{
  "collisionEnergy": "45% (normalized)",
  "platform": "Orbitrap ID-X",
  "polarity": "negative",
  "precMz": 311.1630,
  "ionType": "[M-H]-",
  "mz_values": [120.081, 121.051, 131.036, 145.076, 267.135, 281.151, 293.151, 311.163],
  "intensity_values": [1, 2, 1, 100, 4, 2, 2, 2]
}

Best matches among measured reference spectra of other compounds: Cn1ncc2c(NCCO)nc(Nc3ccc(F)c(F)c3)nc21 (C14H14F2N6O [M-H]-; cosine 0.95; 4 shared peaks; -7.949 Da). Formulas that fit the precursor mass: C18H23F3O (+0.6 ppm), C16H20N6O (+1.3 ppm), C12H25FN2O6 (+2.0 ppm); 15 CHNOPSFCl formulas within 5 ppm. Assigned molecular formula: C16H20N6O. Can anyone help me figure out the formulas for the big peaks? 267.135 C14H15N6-. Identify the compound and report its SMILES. Cc1cc(C)cc(Nc2nc(NCCO)c3cnn(C)c3n2)c1.
